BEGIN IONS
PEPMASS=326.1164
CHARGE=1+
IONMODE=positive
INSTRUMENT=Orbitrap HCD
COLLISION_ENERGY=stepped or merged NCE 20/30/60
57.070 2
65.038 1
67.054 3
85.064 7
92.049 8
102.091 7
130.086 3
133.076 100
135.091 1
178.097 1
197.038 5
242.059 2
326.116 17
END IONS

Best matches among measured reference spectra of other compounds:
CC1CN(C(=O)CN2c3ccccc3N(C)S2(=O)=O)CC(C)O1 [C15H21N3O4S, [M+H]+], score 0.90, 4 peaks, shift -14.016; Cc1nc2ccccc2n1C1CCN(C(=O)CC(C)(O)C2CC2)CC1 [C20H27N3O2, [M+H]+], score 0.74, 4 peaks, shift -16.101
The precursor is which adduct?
[M+H]+
Computed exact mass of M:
325.1096
What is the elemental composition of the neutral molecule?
C14H19N3O4S
Canonical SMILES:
CN1c2ccccc2N(CC(=O)NCC2CCCO2)S1(=O)=O
